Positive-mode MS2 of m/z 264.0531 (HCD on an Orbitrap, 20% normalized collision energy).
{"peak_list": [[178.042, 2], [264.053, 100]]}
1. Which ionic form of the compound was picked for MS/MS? [M+H]+
2. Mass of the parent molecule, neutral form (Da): 263.0462
3. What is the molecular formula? C12H10ClN3O2
4. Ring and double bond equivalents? 9
5. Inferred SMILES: O=C(O)c1nc(C2CC2)n(-c2ccccc2Cl)n1
